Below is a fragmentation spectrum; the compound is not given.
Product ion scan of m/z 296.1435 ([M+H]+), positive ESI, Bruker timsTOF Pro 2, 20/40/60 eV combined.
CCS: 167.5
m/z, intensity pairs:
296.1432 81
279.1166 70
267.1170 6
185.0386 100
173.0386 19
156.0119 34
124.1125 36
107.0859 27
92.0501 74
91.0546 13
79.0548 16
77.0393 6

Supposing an [M+H]+ ion, M works out to 296.1435 - 1.0073 = 295.1362 Da.
Accurate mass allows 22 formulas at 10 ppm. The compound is C14H21N3O2S (+2.6 ppm, 6 rings plus double bonds).
Fragment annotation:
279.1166 C14H19N2O2S+, loss of ammonia (H3N)
185.0386 C7H9N2O2S+, loss of C7H13N
156.0119 C6H6NO2S+, loss of C8H16N2
124.1125 C8H14N+, loss of C6H8N2O2S
92.0501 C6H6N+, loss of C8H16N2O2S
Here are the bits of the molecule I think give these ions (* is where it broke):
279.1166 *CC12CCC(CC1)CN2S(=O)(=O)c1ccc(C)nc1
185.0386 *CN(*)S(=O)(=O)c1ccc(C)nc1
156.0119 *S(=O)(=O)c1ccc(C)nc1
92.0501 *c1ccc(C)nc1
Everything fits Cc1ccc(S(=O)(=O)N2CC3CCC2(CN)CC3)cn1, a C14H21N3O2S molecule.
